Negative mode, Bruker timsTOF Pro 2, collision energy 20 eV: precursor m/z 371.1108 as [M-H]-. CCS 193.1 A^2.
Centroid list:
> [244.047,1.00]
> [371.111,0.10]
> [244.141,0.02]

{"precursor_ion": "C16H23N2O4S2-", "formula": "C16H24N2O4S2", "rdbe": "6", "smiles": "CC1CCN(S(=O)(=O)c2ccc(C(=O)NCC3(C)COC3)s2)CC1"}
